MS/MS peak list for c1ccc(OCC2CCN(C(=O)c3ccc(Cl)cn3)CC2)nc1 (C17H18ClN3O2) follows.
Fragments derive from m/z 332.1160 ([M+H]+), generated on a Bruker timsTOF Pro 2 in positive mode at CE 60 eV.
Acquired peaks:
strong (>30%): 111.9957 [C5H3ClN+]
medium (5-30%): 76.0194 [C5H2N+] 139.9907 [C6H3ClNO+]
weak (<5%): 130.0061 96.0455 [C5H6NO+]
